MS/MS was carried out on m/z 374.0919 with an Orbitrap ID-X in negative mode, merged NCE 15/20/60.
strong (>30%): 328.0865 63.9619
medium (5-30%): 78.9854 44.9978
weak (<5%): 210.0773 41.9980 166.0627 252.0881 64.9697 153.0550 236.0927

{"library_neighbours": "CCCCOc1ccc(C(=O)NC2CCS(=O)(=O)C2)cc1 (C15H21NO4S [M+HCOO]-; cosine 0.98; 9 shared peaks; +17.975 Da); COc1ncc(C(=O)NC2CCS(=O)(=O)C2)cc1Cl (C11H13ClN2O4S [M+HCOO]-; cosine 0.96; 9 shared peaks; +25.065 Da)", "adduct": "[M+HCOO]-", "candidate_formulas": "C9H18Cl2FN7O (+0.9 ppm), C12H19ClF3N3S (-1.0 ppm), C14H19NO6S (+1.2 ppm), C14H17ClFN3O3 (-1.7 ppm), C7H16F5N5O2S (-2.4 ppm); 30 CHNOPSFCl formulas within 5 ppm", "formula": "C14H19NO6S", "fragments": "328.0865 C14H18NO6S-; 78.9854 CH3O2S-; 63.9619 O2S-", "diagnostic_ions": "41.9980 = cyanate", "rdbe": "6", "groups": "amide, sulfone, methoxy, benzene ring", "smiles": "c1(OC)c(OC)cc(C(=O)NC2CCS(=O)(=O)C2)cc1OC"}
